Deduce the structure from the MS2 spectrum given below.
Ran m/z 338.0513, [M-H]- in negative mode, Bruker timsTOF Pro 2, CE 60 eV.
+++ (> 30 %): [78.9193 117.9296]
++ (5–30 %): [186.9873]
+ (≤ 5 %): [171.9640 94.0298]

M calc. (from [M-H]-): 338.0513 + 1.0073 = 339.0586 Da
Elemental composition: C14H18BrN3O2, +1.0 ppm, RDBE 7.
Assigned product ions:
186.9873 C6H8BrN2-, loss of C8H9NO2
78.9193 Br-, loss of C14H17N3O2; bromide
Portions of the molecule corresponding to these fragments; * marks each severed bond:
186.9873 *c1[nH]nc(C(C)C)c1Br
Structure: c1(C(C)C)n[nH]c(C(=O)N(C)C(C)c2ccco2)c1Br (C14H18BrN3O2).
